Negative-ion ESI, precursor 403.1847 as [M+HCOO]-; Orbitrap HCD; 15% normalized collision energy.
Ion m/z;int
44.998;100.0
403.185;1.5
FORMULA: C18H25F3N2O2
SMILES: FC(F)(F)c1cccc(C(C)CCNC(=O)N2CC(C(C)(C)O)C2)c1
